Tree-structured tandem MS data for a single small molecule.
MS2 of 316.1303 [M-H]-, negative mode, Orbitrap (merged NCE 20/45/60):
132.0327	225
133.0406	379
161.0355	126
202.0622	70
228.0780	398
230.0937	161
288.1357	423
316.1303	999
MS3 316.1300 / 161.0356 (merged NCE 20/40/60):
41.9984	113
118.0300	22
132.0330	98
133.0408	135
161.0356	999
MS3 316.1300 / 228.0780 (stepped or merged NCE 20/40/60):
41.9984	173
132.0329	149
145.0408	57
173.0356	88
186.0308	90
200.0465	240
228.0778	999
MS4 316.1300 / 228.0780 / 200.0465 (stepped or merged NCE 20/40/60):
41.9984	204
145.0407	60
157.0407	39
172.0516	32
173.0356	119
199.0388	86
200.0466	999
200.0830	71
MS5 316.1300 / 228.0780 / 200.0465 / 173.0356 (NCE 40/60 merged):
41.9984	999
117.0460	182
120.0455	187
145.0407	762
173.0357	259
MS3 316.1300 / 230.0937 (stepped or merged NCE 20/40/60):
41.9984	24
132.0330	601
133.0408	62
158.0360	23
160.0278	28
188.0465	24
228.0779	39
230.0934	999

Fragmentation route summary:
C16H18N3O4-, minus C8H13NO2 gives C8H5N2O2-
C16H18N3O4-, minus C4H8O2 gives C12H10N3O2-, minus C2H4 gives C10H6N3O2-, minus CHN gives C9H5N2O2-
C16H18N3O4-, minus C4H6O2 gives C12H12N3O2-
Q: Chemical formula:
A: C16H19N3O4
Q: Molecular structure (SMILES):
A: CC(C)(O)C1CCCN1C(=O)c1ccc2[nH]c(=O)c(=O)[nH]c2c1
